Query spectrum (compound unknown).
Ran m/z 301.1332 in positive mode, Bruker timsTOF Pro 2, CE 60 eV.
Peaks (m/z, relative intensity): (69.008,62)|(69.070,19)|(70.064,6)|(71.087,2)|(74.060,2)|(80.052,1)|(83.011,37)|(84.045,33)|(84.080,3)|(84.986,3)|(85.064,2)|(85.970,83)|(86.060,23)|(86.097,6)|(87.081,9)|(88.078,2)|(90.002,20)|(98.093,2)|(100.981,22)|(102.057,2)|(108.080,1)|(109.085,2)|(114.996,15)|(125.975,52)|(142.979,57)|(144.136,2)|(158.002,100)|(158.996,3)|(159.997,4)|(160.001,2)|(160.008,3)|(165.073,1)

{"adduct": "[M+H]+", "neutral_mass": "300.1256", "formula": "C12H20N4O3S", "smiles": "COc1nnc(NC(=O)N2CCCOC(C(C)C)C2)s1"}
